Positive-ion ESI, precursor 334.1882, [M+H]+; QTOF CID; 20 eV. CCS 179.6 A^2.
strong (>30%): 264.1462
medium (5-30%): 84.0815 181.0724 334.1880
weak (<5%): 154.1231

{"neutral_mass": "333.1801", "formula": "C16H23N5O3", "fragments": "264.1462 C12H18N5O2+; 181.0724 C7H9N4O2+; 84.0815 C5H10N+", "diagnostic_ions": "84.0815 = tetrahydropyridinium (piperidine type)", "smiles": "CC(C)C(=O)N1CCC(Nc2c(C#N)c(=O)n(C)c(=O)n2C)CC1"}
